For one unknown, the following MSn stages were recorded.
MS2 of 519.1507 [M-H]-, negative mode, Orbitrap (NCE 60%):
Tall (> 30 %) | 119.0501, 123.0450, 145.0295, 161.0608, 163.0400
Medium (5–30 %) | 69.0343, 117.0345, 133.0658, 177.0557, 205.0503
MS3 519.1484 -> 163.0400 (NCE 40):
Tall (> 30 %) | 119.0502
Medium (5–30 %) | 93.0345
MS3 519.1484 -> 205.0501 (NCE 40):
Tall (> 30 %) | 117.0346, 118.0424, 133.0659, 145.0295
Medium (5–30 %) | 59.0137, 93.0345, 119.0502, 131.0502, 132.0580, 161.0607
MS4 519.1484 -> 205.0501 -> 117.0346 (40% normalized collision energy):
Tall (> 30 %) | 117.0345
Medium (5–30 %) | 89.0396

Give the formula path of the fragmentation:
C25H27O12- -(C16H20O9)-> C9H7O3-
C25H27O12- -(C14H18O8)-> C11H9O4- -(C3H4O3)-> C8H5O-
FORMULA	C25H28O12
SMILES	C=C1C(O)CC2C(C(=O)O)=COC(OC3OC(COC(=O)C=Cc4ccc(O)cc4)C(O)C(O)C3O)C12
